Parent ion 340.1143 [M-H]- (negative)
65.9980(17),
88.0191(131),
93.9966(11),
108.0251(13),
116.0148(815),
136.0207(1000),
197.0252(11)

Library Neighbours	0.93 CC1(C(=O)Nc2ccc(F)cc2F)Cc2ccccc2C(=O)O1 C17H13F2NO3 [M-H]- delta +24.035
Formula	C15H20FN3O3S
Precursor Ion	C15H19FN3O3S-
Smiles	CS(=O)(=O)NCC1CCN(Cc2nc3ccc(F)cc3o2)CC1
Instrument	Bruker timsTOF Pro 2
Collision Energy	60 eV
Ccs	196.9
